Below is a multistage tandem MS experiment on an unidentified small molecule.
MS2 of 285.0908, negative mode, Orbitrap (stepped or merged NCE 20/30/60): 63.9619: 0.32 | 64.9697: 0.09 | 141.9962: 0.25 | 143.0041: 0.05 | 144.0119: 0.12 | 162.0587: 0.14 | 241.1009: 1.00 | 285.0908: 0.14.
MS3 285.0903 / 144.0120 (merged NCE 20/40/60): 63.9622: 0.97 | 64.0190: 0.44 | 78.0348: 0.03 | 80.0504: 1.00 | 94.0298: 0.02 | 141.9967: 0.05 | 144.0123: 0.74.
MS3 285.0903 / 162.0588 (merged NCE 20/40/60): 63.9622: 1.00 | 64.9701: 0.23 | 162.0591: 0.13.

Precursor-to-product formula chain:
C12H17N2O4S-, minus C7H11NO2 gives C5H6NO2S-
C12H17N2O4S-, minus C6H5NO2 gives C6H12NO2S-
{"adduct": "[M-H]-", "formula": "C12H18N2O4S", "smiles": "CC1CCCN(S(=O)(=O)c2cc(C(=O)O)n(C)c2)C1", "name": "1-METHYL-4-[(3-METHYLPIPERIDIN-1-YL)SULFONYL]-1H-PYRROLE-2-CARBOXYLIC ACID"}
